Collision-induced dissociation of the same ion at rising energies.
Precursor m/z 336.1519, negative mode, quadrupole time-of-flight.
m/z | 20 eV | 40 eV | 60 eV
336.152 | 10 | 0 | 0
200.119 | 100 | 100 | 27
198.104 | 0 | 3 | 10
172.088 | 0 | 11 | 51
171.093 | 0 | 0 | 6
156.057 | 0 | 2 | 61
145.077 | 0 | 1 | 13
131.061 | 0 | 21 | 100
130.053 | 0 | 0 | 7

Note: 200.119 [C12H14N3-] is the top peak at low CE, replaced by 131.061 [C8H7N2-] once the energy is high.
Adduct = [M-H]-
Fragments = 200.119 C12H14N3-; 198.104 C12H12N3-; 172.088 C10H10N3-; 156.057 C9H6N3-; 145.077 C9H9N2-; 131.061 C8H7N2-
Formula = C20H20FN3O
Smiles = [nH]1c(C2CCCN2C(=O)Cc2ccc(F)cc2)nc2cc(C)ccc12
